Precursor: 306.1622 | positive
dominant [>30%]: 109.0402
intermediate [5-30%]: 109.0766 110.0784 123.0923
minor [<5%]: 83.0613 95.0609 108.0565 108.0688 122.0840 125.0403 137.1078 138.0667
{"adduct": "[M+H]+", "candidate_formulas": "C11H23F4N3S (+0.1 ppm), C8H22ClF2N7O (+2.2 ppm), C16H20FN3O2 (+3.2 ppm), C11H23N5O3S (+9.1 ppm); 22 CHNOPSFCl formulas within 10 ppm", "formula": "C16H20FN3O2", "rdbe": "8", "smiles": "CCn1nc(C)cc1C(=O)NCC(C)Oc1cccc(F)c1", "instrument": "Bruker timsTOF Pro 2", "collision_energy": "60 eV"}
